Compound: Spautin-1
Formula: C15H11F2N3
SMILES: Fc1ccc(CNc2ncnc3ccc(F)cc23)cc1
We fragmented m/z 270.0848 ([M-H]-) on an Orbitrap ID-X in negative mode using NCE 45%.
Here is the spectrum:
| M/Z | RA |
| ---: | ---: |
| 95.0298 | 0.073 |
| 120.0251 | 0.181 |
| 127.0298 | 0.060 |
| 147.0361 | 0.213 |
| 148.0440 | 0.020 |
| 149.0516 | 0.187 |
| 160.0312 | 1.000 |
| 243.0730 | 0.069 |
| 253.0573 | 0.030 |
| 270.0839 | 0.131 |
